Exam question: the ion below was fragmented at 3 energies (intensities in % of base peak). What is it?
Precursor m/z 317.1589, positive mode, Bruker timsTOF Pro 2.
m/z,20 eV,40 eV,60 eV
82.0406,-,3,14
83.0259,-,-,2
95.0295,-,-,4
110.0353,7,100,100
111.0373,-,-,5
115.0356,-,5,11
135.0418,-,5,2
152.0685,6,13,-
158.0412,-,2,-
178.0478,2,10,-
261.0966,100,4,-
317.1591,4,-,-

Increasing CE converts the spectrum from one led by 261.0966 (C10H12F3N4O+) to one led by 110.0353 (C4H4N3O+).
Which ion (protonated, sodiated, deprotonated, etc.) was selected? [M+H]+. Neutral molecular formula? C14H19F3N4O. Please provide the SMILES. CC(C)(C)n1cc(NC(=O)N2CC=C(C(F)(F)F)CC2)cn1. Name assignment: N-(1-tert-butyl-1H-pyrazol-4-yl)-4-(trifluoromethyl)-1,2,3,6-tetrahydropyridine-1-carboxamide.
